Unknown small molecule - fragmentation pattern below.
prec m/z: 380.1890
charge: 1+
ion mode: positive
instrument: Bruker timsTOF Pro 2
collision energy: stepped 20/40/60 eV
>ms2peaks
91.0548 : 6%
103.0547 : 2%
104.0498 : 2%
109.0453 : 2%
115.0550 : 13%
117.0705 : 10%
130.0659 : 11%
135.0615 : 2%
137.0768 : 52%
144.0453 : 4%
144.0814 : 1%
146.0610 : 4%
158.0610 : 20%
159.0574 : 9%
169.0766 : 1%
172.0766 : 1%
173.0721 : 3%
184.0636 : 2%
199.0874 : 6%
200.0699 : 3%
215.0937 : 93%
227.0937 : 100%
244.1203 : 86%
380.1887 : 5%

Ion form [M+H]+; neutral M computed as 380.1890 - 1.0073 = 379.1817.
Of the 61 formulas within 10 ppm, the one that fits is C21H22FN5O (+2.3 ppm, RDBE 13).
Major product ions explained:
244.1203 C12H14N5O+, loss of C9H9F
227.0937 C12H11N4O+, loss of C9H12FN
215.0937 C11H11N4O+, loss of C10H12FN
137.0768 C9H10F+, loss of C12H13N5O
91.0548 C7H7+, loss of C14H16FN5O; benzyl/tropylium
Fragment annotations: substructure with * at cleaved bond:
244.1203 *NCc1nnc2n(C)c(=O)c3cc(C)ccc3n12
227.0937 *Cc1nnc2n(C)c(=O)c3cc(C)ccc3n12
215.0937 *c1nnc2n(C)c(=O)c3cc(C)ccc3n12
137.0768 *C(C)c1ccc(C)c(F)c1
The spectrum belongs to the C21H22FN5O compound Cc1ccc2c(c1)c(=O)n(C)c1nnc(CNC(C)c3ccc(C)c(F)c3)n21.
